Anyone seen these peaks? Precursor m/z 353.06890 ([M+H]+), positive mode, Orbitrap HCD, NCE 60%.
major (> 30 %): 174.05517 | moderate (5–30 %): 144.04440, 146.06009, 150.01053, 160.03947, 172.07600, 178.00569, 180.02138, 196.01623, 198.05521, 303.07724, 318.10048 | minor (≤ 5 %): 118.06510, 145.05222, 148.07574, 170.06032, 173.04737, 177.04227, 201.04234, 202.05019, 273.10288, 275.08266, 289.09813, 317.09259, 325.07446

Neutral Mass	352.0615
Precursor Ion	C19H14ClN2O3+
Fragments	303.07724 C18H11N2O3+; 198.05521 C12H8NO2+; 178.00569 C9H5ClNO+; 174.05517 C10H8NO2+; 160.03947 C9H6NO2+; 150.01053 C8H5ClN+; 146.06009 C9H8NO+; 144.04440 C9H6NO+
Formula	C19H13ClN2O3
Rdbe	14
Groups	ketone; phenol; aniline nitrogen; benzene ring; indole; aryl chloride
Smiles	Cn1c2c(c3cc(O)ccc31)C(=O)C(Nc1ccc(Cl)cc1)=CC2=O
Name	Antifungal agent 1
